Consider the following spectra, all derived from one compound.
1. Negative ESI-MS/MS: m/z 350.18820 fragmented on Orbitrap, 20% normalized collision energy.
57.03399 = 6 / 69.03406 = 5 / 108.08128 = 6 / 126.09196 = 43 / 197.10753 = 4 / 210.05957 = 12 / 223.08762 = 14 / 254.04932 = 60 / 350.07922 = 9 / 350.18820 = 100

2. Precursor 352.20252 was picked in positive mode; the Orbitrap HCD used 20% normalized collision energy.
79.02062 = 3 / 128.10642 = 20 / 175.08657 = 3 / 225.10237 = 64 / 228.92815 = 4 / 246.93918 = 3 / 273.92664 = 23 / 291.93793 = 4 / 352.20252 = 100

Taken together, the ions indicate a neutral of 351.1955 from 350.18820 as [M-H]-; 351.1952 from 352.20252 as [M+H]+.
{"formula": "C21H25N3O2", "fragments": "from the [M-H]- precursor, 223.08762 C14H11N2O-; 126.09196 C7H12NO-; 108.08128 C7H10N-; 69.03406 C4H5O-; 57.03399 C3H5O-", "smiles": "Cc1ccc(Cc2ccccn2)cc1NC(=O)N1CCOC2(CCC2)C1"}
